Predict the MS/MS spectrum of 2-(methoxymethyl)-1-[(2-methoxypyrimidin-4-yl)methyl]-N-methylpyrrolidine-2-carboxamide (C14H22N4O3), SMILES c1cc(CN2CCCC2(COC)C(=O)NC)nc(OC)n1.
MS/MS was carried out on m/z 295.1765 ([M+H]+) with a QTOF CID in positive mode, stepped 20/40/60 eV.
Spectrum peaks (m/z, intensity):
strong (>30%): 98.0606 [C5H8NO+] 236.1407 [C12H18N3O2+]
medium (5-30%): 80.0502 [C5H6N+] 113.0840 204.1137 [C11H14N3O+] 206.1294 [C11H16N3O+] 232.1087 [C12H14N3O2+] 263.1508 [C13H19N4O2+] 295.1768 [C14H23N4O3+]
weak (<5%): 70.0659 [C4H8N+] 82.0657 [C5H8N+] 94.0654 [C6H8N+] 112.0763 [C6H10NO+] 124.0637 [C6H8N2O+] 125.0713 [C6H9N2O+] 126.0920 [C7H12NO+] 189.0910
Collision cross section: 167.8
